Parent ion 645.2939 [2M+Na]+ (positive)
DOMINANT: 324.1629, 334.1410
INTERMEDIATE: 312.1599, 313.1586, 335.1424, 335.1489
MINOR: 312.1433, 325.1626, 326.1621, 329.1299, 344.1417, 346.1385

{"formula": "C14H21F4NO2", "precursor_ion": "C28H42F8N2NaO4+", "instrument": "Bruker timsTOF Pro 2", "collision_energy": "20 eV", "ccs": "238.5"}
